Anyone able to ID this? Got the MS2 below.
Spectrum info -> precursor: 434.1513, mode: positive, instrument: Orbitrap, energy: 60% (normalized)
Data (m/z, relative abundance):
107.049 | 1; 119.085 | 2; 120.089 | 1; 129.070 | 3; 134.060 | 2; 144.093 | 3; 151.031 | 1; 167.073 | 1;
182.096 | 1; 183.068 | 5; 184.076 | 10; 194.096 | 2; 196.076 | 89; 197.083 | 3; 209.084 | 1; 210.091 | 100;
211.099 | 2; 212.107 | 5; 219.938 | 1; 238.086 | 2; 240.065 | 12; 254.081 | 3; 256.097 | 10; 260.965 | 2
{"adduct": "[M+H]+", "formula": "C26H24ClNO3", "smiles": "CC(Oc1ccc2ncc(C=CC(=O)O)c(C3CC3)c2c1)c1c(Cl)cccc1C1CC1"}
